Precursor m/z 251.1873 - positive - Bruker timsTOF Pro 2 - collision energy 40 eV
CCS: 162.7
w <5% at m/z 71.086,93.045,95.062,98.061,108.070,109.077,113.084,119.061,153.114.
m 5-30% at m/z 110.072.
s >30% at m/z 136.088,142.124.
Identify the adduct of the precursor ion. [M+H]+. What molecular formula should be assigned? C13H22N4O. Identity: 2-ethyl-N-{2-[(6-methylpyridazin-3-yl)amino]ethyl}butanamide. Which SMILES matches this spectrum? CCC(CC)C(=O)NCCNc1ccc(C)nn1.
